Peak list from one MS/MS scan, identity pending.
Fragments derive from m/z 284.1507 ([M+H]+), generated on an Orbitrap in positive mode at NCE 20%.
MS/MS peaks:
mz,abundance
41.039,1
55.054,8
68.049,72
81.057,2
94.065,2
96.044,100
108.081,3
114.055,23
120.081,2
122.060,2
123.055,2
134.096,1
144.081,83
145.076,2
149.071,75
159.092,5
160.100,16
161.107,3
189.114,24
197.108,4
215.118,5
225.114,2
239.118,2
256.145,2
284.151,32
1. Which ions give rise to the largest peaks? 189.114 C10H13N4+, 96.044 C5H6NO+, 68.049 C4H6N+
2. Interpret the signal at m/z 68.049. C4H6N+
3. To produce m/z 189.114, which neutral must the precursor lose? C5H5NO
4. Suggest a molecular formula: C15H17N5O
5. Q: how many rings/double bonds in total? 10
6. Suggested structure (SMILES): Cc1nc(Cn2cc(CN(C)c3ccccc3)nn2)co1
